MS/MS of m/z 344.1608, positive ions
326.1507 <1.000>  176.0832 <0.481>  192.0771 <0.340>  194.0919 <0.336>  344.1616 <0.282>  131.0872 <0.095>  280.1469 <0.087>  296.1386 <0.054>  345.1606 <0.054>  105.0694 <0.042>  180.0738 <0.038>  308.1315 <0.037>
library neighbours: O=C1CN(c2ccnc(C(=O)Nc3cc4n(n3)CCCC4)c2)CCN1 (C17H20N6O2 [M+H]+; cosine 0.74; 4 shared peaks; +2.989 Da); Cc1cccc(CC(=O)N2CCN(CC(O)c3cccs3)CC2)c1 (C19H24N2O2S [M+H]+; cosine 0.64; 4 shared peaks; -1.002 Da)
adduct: [M+H]+
formula: C18H21N3O4
fragments: 326.1507 C18H20N3O3+; 194.0919 C9H12N3O2+; 192.0771 C9H10N3O2+; 176.0832 C9H10N3O+; 131.0872 C10H11+
neutral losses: H2O (water) to 326.1507
smiles: Cn1ncc(C(=O)O)c1C(=O)N1CCOC(CCc2ccccc2)C1
instrument: Bruker timsTOF Pro 2
collision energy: 20 eV
ccs: 174.8
